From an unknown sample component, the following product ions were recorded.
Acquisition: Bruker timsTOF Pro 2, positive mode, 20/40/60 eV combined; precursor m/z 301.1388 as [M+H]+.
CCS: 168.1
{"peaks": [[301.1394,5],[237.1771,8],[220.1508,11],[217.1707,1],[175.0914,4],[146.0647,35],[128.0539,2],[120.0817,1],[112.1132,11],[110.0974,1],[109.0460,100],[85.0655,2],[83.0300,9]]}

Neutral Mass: 300.1308
Precursor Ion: C14H22FN2O2S+
Diagnostic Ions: 109.0460 = fluorobenzyl
Formula: C14H21FN2O2S
Smiles: CC1CCCN(S(=O)(=O)Cc2ccc(F)cc2)C1CN
